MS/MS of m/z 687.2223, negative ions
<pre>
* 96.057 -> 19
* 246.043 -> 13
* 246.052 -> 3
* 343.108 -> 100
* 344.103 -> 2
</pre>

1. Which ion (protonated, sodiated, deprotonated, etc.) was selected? [2M-H]-
2. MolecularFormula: C16H17ClN6O
3. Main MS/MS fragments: 343.108 C16H16ClN6O-, 246.043 C12H9ClN3O-, 96.057 C4H6N3-
4. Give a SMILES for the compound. CCc1nncn1CCNC(=O)c1cc(-c2ccccc2Cl)[nH]n1
5. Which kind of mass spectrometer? Bruker timsTOF Pro 2
6. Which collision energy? stepped 20/40/60 eV
7. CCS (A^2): 266.2
